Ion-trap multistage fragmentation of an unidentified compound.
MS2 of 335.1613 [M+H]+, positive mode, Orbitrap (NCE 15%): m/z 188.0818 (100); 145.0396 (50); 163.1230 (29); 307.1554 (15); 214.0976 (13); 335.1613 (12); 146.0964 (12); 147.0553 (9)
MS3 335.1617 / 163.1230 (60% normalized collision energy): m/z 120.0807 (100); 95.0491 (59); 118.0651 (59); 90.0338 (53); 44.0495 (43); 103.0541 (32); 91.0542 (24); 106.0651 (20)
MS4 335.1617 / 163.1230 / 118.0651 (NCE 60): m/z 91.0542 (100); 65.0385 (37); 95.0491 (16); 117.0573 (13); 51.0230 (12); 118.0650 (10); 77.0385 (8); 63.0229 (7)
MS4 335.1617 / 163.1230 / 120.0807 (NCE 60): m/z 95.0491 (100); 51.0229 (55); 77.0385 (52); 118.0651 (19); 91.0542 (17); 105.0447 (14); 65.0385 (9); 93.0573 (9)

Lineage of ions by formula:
C18H19N6O+, minus C8H4N4O gives C10H15N2+, minus C2H7N gives C8H8N+
C18H19N6O+, minus C8H4N4O gives C10H15N2+, minus C2H5N gives C8H10N+
Give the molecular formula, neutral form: C18H18N6O
Structural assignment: c1ccc(C(=O)N2CCN(c3ccccc3)CC2)c(-n2cnnn2)c1
